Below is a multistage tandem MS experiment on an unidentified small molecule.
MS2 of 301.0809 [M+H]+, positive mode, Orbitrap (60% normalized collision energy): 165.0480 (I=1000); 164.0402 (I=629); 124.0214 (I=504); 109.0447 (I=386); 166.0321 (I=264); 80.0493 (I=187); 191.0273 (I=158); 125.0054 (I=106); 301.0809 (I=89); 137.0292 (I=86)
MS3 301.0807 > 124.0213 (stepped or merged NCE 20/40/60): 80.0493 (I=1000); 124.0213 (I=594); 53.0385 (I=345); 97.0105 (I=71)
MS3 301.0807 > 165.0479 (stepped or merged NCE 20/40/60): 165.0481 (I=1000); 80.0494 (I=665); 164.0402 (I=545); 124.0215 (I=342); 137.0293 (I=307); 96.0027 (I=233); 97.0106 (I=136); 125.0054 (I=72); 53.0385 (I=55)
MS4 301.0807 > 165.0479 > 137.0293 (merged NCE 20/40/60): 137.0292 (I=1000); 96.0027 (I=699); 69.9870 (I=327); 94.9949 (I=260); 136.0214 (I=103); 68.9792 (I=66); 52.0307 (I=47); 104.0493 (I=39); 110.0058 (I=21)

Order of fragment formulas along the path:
C16H14FN2OS+ -(C8H5FO)-> C8H9N2S+ -(CH2N)-> C7H7NS+
Formula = C16H13FN2OS
Smiles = Cc1nc2ccc(NC(=O)Cc3ccc(F)cc3)cc2s1
